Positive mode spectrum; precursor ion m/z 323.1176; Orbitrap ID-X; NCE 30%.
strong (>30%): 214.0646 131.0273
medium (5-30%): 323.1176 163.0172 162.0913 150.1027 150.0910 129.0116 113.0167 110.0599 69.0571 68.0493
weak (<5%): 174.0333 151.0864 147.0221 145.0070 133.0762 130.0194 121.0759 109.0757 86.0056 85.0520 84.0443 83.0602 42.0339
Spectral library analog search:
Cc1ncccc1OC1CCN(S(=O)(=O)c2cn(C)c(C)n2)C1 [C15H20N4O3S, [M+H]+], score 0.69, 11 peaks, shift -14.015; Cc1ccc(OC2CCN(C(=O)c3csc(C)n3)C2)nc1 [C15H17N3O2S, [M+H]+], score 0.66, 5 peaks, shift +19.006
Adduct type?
[M+H]+
Suggest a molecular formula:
C14H18N4O3S
Identify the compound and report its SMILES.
n1cc(C)ccc1OC1CCN(S(=O)(=O)c2cn(C)cn2)C1
